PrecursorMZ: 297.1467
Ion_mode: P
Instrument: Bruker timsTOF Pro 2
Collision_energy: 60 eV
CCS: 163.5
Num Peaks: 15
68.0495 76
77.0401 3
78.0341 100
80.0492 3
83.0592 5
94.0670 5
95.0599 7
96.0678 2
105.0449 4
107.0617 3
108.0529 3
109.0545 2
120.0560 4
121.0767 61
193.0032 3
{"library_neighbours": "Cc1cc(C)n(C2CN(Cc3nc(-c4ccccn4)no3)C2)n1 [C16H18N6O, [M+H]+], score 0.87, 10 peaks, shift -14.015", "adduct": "[M+H]+", "neutral_mass": "296.1386", "formula": "C15H16N6O", "fragments": "121.0767 C7H9N2+, 95.0599 C5H7N2+, 83.0592 C4H7N2+, 78.0341 C5H4N+, 68.0495 C4H6N+", "groups": "tertiary amine; pyridine; pyrazole", "smiles": "Cc1cnn(C2CN(Cc3nc(-c4ccccn4)no3)C2)c1", "name": "2-(5-{[3-(4-methyl-1H-pyrazol-1-yl)azetidin-1-yl]methyl}-1,2,4-oxadiazol-3-yl)pyridine"}
